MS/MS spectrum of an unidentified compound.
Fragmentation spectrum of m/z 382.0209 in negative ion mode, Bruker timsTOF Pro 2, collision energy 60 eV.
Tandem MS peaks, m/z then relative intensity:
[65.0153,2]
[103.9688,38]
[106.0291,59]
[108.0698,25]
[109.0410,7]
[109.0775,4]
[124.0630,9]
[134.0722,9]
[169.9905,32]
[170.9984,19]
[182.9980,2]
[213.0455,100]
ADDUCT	[M-H]-
FORMULA	C14H14ClN5O2S2
SMILES	CC(C)n1cnc(S(=O)(=O)Nc2nc(-c3ccccc3Cl)ns2)c1
